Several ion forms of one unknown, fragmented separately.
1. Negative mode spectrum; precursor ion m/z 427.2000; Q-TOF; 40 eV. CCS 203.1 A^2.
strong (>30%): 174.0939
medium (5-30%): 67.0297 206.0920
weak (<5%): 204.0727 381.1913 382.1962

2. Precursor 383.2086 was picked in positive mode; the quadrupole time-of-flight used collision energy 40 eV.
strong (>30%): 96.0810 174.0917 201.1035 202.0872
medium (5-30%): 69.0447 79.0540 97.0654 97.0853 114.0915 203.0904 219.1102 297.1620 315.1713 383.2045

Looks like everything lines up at 382.2018 from 427.2000 as [M+HCOO]-; 382.2013 from 383.2086 as [M+H]+ neutral.
{"formula": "C21H26N4O3", "fragments": "from the [M+HCOO]- precursor, 381.1913 C21H25N4O3-; 206.0920 C10H12N3O2-; 174.0939 C11H12NO-; 67.0297 C3H3N2-", "smiles": "c1ccc(CC(=O)NC2CC(Cn3ccnc3)CC2O)cc1N1CCCC1=O"}
